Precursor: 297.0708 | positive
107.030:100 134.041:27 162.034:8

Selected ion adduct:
[M+H]+
Assigned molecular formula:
C13H13FN2O3S
List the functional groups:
amide; sulfone; benzene ring; indole; aryl fluoride
Proposed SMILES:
CS(=O)(=O)C1CN(C(=O)c2cc3c(F)cccc3[nH]2)C1
Name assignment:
4-fluoro-2-(3-methanesulfonylazetidine-1-carbonyl)-1H-indole
MS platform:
Bruker timsTOF Pro 2
Which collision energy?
60 eV
Collision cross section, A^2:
167.2
